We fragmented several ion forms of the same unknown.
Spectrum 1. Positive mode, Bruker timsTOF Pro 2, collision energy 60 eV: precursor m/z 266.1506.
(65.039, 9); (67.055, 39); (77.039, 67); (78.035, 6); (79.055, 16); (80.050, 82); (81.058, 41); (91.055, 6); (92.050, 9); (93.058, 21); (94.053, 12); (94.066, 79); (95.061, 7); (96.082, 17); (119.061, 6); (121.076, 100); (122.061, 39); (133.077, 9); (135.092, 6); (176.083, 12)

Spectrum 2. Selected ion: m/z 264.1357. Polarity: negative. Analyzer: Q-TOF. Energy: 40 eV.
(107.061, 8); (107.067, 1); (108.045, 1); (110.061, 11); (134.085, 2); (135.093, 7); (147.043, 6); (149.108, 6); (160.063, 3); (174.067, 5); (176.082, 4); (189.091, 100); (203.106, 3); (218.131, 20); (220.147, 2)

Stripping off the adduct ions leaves 265.1433 from 266.1506 as [M+H]+, 265.1430 from 264.1357 as [M-H]-.
Proposed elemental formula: C13H19N3O3
Major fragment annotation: from the [M+H]+ precursor, 176.083 C9H10N3O+; 133.077 C8H9N2+; 121.076 C7H9N2+; 95.061 C5H7N2+; 94.053 C5H6N2+
Library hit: 2-{N-ethyl-1-[2-methyl-4-(propan-2-yl)pyrimidin-5-yl]formamido}acetic acid
Give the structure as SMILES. CCN(CC(=O)O)C(=O)c1cnc(C)nc1C(C)C
